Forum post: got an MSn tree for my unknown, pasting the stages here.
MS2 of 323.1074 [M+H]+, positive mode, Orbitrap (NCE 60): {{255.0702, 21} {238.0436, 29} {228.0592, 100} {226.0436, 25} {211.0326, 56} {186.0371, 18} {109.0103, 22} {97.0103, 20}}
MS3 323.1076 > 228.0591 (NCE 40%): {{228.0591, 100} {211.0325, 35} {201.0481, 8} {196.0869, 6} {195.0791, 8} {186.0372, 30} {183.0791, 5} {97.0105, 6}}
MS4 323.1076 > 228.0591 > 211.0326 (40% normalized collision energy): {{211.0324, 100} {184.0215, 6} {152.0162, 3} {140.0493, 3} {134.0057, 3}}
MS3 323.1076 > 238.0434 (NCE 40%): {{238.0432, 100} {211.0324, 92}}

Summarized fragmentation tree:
C16H15N6S+ -(C3H7N3)-> C13H8N3S+
Proposed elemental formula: C16H14N6S
Suggested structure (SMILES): c1cnc2ncnc(NCC(c3ccsc3)n3cccn3)c2c1
